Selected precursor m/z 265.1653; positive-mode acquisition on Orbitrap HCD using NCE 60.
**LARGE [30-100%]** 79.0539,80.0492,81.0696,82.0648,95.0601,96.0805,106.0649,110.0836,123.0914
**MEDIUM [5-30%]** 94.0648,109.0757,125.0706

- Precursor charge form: [M+H]+
- Neutral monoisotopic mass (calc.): 264.1586
- Give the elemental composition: C13H20N4O2
- 2D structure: Cc1nc(CC2CCN(C(=O)NC3CC3)CC2)no1
